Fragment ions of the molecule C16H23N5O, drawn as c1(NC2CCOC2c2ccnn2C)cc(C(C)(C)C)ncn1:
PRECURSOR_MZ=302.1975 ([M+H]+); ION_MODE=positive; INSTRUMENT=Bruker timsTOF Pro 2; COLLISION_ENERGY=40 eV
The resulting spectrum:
strong (>30%): 95.061 [C5H7N2+] 137.097 152.119 [C8H14N3+] 216.138 231.161 255.159 [C15H19N4+] 268.157 [C15H18N5+] 272.187 [C15H22N5+] 284.188 [C16H22N5+] 302.198 [C16H24N5O+]
medium (5-30%): 123.056 [C6H7N2O+] 123.093 [C7H11N2+] 151.087 [C8H11N2O+] 228.149 242.142 [C13H16N5+] 254.141 [C14H16N5+] 256.157 [C14H18N5+] 257.166 269.164 [C15H19N5+]
CCS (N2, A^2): 170.3
